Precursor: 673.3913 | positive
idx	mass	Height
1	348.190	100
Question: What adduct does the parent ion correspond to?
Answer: [2M+Na]+
Question: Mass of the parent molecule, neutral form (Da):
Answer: 325.2002
Question: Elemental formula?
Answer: C16H27N3O4
Question: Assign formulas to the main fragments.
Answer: 348.190 C16H27N3NaO4+
Question: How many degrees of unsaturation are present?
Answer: 5
Question: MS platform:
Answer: Bruker timsTOF Pro 2
Question: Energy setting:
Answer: stepped 20/40/60 eV
Question: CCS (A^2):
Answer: 263.0
